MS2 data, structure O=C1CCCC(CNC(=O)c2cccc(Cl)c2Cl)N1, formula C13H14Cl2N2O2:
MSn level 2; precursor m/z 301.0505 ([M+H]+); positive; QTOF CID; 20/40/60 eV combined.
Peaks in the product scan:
[
172.956 | 1.00 "C7H3Cl2O+"
283.041 | 0.51 "C13H13Cl2N2O+"
144.961 | 0.44 "C6H3Cl2+"
108.984 | 0.20 "C6H2Cl+"
301.051 | 0.14 "C13H15Cl2N2O2+"
112.076 | 0.07 "C6H10NO+"
247.063 | 0.02 "C13H12ClN2O+"
]
Collision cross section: 168.5
